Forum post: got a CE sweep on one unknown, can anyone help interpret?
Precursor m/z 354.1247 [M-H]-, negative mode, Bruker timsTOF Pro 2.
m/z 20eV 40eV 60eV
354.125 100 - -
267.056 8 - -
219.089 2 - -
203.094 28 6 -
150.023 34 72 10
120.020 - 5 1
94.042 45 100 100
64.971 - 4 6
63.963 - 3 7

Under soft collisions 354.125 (C14H20N5O4S-) leads; under hard collisions 94.042 (C4H4N3-) leads.
1. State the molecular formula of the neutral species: C14H21N5O4S
2. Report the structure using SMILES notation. O=C(Nc1ccnnc1)N1CCCC(S(=O)(=O)N2CCOCC2)C1
